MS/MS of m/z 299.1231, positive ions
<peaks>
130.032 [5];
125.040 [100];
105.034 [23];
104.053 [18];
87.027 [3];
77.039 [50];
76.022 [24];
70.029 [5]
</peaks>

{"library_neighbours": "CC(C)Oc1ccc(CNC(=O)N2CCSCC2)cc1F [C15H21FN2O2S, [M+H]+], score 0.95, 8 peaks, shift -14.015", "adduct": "[M+H]+", "formula": "C14H19FN2O2S", "fragments": "125.040 C7H6FO+, 77.039 C6H5+, 76.022 C2H6NS+", "rdbe": "6", "smiles": "O(CC)c1ccc(CNC(=O)N2CCSCC2)cc1F", "instrument": "Bruker timsTOF Pro 2", "collision_energy": "60 eV", "ccs": "172.4"}
